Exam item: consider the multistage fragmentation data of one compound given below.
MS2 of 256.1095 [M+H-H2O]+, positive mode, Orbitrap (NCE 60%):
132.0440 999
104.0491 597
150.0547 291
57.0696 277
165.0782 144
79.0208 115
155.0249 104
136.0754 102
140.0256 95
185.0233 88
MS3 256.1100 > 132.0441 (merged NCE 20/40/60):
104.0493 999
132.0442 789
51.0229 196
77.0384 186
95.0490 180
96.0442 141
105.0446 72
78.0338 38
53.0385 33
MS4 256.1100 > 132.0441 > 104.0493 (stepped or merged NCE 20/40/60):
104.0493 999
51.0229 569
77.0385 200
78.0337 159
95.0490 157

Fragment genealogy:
C13H19ClNO2+ -(C5H13ClO)-> C8H6NO+ -(CO)-> C7H6N+
formula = C13H20ClNO3
smiles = COc1c(O)ccc(C(O)CNC(C)(C)C)c1Cl
